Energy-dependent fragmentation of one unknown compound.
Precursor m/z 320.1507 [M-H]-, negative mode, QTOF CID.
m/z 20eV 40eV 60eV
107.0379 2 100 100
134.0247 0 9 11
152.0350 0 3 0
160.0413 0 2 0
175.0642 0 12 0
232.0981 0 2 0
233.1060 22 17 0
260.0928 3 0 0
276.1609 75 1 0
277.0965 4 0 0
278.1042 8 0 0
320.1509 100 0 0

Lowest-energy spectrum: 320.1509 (C17H22NO5-) on top. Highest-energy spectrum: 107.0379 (C6H5NO-) on top.
- Proposed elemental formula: C17H23NO5
- SMILES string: CC(C)Oc1ccc(C(=O)O)cc1NC(=O)CC1CCCCO1
